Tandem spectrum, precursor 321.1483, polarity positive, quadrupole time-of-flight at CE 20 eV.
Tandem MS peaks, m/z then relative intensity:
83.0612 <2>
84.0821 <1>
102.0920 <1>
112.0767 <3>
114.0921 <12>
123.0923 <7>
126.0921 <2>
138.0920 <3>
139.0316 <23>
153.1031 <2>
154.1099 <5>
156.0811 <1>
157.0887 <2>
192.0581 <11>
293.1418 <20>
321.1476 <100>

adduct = [M+H]+
precursor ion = C16H22ClN4O+
fragments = 139.0316 C8H8Cl+; 114.0921 C6H12NO+; 112.0767 C6H10NO+
formula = C16H21ClN4O
smiles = Cc1cc(Cl)ccc1Cn1cc(CN2CCCC2CO)nn1
